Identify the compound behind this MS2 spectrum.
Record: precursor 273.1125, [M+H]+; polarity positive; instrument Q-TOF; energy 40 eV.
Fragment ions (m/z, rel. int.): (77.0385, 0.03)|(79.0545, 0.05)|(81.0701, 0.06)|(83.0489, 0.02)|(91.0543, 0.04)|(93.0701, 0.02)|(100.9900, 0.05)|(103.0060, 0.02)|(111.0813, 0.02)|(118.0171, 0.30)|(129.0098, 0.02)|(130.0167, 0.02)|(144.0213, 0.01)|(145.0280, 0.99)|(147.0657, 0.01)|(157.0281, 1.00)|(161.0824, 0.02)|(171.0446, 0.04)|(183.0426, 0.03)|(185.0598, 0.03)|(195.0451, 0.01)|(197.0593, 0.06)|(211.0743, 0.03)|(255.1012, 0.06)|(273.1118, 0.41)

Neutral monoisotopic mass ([M+H]+): 273.1125 - 1.0073 = 272.1052 Da
Accurate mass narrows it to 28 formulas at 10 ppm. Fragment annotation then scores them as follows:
C16H16O4 +1.3 ppm, 86%
C8H20N2O6S +3.7 ppm, 80%
C11H17ClN4O2 +4.5 ppm, 97%
C10H17N4O3P +5.1 ppm, 100%
C14H13FN4O -7.8 ppm, 96%
Fragments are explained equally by C11H17ClN4O2 and C10H17N4O3P; identified formula C11H17ClN4O2 (+4.5 ppm, RDBE 5).
Going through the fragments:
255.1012 C11H16ClN4O+, loss of water (H2O)
197.0593 C8H10ClN4+, loss of C3H8O2
91.0543 C7H7+, loss of C4H11ClN4O2
81.0701 C6H9+, loss of C5H9ClN4O2
79.0545 C6H7+, loss of C5H11ClN4O2
77.0385 C6H5+, loss of C5H13ClN4O2
Substructures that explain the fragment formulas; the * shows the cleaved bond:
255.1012 *CC(CNc1ncnc(N)c1Cl)C1CCOC1
Everything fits C1CC(C(CO)CNc2ncnc(N)c2Cl)CO1, a C11H17ClN4O2 molecule.
